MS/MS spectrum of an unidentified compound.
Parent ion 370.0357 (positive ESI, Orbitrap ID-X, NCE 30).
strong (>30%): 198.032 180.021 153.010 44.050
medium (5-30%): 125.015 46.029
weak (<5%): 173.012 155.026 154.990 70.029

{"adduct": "[M+H]+", "formula": "C15H13Cl2N3O4", "smiles": "NCCOc1ccc(Cl)cc1C(=O)Nc1ccc([N+](=O)[O-])cc1Cl"}
